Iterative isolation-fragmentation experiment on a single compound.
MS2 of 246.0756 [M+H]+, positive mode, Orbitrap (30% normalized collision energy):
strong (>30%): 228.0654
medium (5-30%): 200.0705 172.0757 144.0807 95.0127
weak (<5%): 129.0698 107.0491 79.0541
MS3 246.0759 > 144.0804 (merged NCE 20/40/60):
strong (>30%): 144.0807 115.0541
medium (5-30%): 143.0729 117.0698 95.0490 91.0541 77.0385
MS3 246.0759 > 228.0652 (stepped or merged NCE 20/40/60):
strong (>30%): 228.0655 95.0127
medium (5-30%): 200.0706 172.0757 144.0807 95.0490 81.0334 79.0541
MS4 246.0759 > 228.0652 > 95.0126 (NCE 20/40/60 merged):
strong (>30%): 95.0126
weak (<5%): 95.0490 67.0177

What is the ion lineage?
C13H12NO4+ -(C3H2O4)-> C10H10N+
C13H12NO4+ -(H2O)-> C13H10NO3+ -(C8H7NO)-> C5H3O2+
Suggest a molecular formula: C13H11NO4. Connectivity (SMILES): Cc1ccc(C(=O)O)cc1NC(=O)c1ccco1.
